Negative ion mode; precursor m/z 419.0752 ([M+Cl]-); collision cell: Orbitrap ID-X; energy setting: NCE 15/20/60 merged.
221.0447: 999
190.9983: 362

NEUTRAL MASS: 384.1056
CANDIDATE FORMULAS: C17H20O10 (+0.4 ppm), C16H24ClF2O4P (-2.8 ppm), C8H20ClF3N8O2S (-3.3 ppm), C21H18ClFN2O2 (+4.5 ppm); 81 CHNOPSFCl formulas within 5 ppm
FORMULA: C17H20O10
FRAGMENTS: 221.0447 C11H9O5-
CLASS: Coumarin glycosides
NAME: 6,7-dimethoxy-8-[(2S,3R,4S,5S,6R)-3,4,5-trihydroxy-6-(hydroxymethyl)oxan-2-yl]oxychromen-2-one
SMILES: COc1cc2ccc(=O)oc2c(OC2OC(CO)C(O)C(O)C2O)c1OC
MAIN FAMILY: Chenopodiaceae
